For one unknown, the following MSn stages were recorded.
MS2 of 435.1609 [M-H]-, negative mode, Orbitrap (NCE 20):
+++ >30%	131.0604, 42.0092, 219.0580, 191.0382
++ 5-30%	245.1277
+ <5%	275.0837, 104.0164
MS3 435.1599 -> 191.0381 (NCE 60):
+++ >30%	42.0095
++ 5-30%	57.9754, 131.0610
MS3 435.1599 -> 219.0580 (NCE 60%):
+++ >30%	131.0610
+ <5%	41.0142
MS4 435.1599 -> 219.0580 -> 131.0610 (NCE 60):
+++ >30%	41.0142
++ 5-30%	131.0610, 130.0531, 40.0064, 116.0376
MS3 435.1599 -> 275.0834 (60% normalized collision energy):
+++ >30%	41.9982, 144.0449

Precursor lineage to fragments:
C22H23N6O2S- -(C13H14NO2)-> C9H9N5S-
FORMULA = C22H24N6O2S
SMILES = COc1ccc2c(CCNC(=O)C(C)Sc3nnnn3-c3cccc(C)c3)c[nH]c2c1
